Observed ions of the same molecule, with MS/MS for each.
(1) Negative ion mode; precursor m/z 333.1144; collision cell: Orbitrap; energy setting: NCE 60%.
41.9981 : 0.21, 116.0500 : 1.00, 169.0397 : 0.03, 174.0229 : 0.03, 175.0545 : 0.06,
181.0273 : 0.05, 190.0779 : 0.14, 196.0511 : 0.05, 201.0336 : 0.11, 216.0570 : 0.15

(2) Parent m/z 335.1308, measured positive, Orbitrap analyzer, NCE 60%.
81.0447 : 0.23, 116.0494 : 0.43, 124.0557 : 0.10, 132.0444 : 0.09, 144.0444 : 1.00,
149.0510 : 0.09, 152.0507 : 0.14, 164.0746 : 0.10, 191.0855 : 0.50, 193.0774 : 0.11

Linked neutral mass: 334.1217 from 333.1144 as [M-H]-; 334.1235 from 335.1308 as [M+H]+
Give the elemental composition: C19H15FN4O
What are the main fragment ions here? from the [M+H]+ precursor, 144.0444 C9H6NO+; 132.0444 C8H6NO+; 116.0494 C8H6N+; 81.0447 C4H5N2+
Structure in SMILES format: c1cnc(C)n1-c1ccc(NC(=O)c2cccc(C#N)c2C)cc1F
